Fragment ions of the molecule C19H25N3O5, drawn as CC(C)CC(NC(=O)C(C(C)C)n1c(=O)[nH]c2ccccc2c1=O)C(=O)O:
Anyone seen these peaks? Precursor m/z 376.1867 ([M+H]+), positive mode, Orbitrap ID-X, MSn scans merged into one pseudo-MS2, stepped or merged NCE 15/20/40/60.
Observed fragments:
# +++ [> 30 %]
90.034 146.024 [C8H4NO2+] 163.050 [C8H7N2O2+] 217.097 [C12H13N2O2+] 245.092 [C13H13N2O3+]
# ++ [5–30 %]
55.054 [C4H7+] 86.096 [C5H12N+] 132.102 [C6H14NO2+]
# + [≤ 5 %]
63.023 [C5H3+] 64.018 145.040 [C8H5N2O+]
